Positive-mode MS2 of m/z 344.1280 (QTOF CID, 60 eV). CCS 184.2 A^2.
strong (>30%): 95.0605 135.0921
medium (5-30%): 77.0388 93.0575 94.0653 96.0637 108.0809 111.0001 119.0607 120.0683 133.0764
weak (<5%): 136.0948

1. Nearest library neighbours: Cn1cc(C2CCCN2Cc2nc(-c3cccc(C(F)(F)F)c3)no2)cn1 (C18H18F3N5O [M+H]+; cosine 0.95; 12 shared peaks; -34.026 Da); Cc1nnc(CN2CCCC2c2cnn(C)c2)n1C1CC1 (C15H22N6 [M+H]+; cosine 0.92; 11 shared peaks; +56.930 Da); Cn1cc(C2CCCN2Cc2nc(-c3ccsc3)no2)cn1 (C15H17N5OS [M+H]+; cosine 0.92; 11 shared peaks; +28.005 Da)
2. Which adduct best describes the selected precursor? [M+H]+
3. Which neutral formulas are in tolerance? C14H18F5NO3 (+0.1 ppm), C17H18ClN5O (+2.1 ppm), C15H23ClN3O2P (-2.7 ppm), C11H23Cl2N5O3 (+8.5 ppm); 66 CHNOPSFCl formulas within 10 ppm
4. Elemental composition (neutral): C17H18ClN5O
5. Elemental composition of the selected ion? C17H19ClN5O+
6. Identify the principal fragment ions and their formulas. 135.0921 C8H11N2+; 133.0764 C8H9N2+; 108.0809 C7H10N+; 95.0605 C5H7N2+; 94.0653 C6H8N+
7. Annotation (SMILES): Cn1cc(C2CCCN2Cc2nc(-c3cccc(Cl)c3)no2)cn1
